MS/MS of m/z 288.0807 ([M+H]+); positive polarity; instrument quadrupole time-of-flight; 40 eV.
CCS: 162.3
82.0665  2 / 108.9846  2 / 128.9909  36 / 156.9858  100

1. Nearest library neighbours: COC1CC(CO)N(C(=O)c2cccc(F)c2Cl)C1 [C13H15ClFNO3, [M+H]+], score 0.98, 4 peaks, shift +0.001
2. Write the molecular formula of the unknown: C13H15ClFNO3
3. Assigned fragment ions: 156.9858 C7H3ClFO+; 128.9909 C6H3ClF+
4. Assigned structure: COC1CC(CO)N(C(=O)c2ccc(Cl)c(F)c2)C1
